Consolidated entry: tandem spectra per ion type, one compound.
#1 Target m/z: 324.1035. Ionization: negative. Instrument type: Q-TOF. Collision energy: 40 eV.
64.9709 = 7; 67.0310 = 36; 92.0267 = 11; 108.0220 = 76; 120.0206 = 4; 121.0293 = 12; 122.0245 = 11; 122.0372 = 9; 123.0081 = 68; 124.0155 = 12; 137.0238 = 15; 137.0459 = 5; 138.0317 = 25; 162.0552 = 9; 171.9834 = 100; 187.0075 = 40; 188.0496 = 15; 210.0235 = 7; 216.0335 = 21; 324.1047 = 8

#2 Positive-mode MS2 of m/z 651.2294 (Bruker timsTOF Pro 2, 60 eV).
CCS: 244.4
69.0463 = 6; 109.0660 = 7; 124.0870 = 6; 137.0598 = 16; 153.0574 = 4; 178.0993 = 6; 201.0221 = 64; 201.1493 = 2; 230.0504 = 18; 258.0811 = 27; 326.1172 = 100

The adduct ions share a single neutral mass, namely 325.1108 from 324.1035 as [M-H]-; 325.1111 from 651.2294 as [2M+H]+.
1. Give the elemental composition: C14H19N3O4S
2. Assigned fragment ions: from the [2M+H]+ precursor, 326.1172 C14H20N3O4S+; 137.0598 C8H9O2+; 124.0870 C6H10N3+; 109.0660 C7H9O+; 69.0463 C3H5N2+
3. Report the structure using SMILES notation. COc1ccc(OC)c(S(=O)(=O)NCCCn2ccnc2)c1
4. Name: N-[3-(1H-imidazol-1-yl)propyl]-2,5-dimethoxybenzene-1-sulfonamide
